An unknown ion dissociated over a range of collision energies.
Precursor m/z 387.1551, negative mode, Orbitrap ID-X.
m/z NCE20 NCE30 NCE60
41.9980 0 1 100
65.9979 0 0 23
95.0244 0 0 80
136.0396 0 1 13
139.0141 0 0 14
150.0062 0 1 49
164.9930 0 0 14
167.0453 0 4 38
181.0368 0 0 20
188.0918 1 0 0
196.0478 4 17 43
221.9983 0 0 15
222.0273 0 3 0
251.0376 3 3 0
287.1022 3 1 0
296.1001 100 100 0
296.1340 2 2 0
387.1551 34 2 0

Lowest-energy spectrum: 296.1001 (C13H16N2O6-) on top. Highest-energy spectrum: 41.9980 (CNO-) on top.
1. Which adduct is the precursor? [M-H]-
2. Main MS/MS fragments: 296.1001 C13H16N2O6-; 196.0478 C8H8N2O4-; 181.0368 C8H7NO4-; 167.0453 C7H7N2O3-; 136.0396 C7H6NO2-; 41.9980 CNO-
3. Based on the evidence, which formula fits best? C20H24N2O6
4. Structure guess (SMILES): CCOC(=O)c1c(OCc2ccccc2)c(=O)ccn1NC(=O)OC(C)(C)C
